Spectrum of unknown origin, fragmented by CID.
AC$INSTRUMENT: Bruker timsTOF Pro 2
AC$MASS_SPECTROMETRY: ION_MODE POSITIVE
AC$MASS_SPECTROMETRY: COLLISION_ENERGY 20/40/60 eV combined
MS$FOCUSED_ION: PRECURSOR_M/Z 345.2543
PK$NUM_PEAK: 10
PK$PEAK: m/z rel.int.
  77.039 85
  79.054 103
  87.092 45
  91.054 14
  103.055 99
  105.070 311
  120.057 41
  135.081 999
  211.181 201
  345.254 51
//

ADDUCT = [M+H]+
NEUTRAL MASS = 344.2464
PRECURSOR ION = C21H33N2O2+
FRAGMENTS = 211.181 C12H23N2O+; 135.081 C9H11O+; 120.057 C8H8O+; 105.070 C8H9+; 103.055 C8H7+; 87.092 C4H11N2+; 79.054 C6H7+; 77.039 C6H5+
DIAGNOSTIC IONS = 77.039 = phenyl
FORMULA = C21H32N2O2
RDBE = 7
GROUPS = amide, methoxy, tertiary amine, benzene ring, piperazine
SMILES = COc1ccccc1C(C)N1CCN(C(=O)CC(C)(C)C2CC2)CC1
